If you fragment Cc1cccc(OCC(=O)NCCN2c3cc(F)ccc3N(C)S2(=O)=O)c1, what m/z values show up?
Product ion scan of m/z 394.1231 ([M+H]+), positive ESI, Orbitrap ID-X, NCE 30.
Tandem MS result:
BEGIN PEAKS
165.082[100]
151.067[20]
192.102[14]
121.065[6]
194.109[3]
153.082[3]
END PEAKS
